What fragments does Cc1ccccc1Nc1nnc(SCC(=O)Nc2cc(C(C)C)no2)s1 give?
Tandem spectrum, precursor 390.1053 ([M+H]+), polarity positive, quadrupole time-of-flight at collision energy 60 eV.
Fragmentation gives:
strong (>30%): 91.054 [C7H7+] 132.069 [C8H8N2+] 150.038
medium (5-30%): 106.065 [C7H8N+] 116.050 117.057 131.061 [C8H7N2+] 134.061
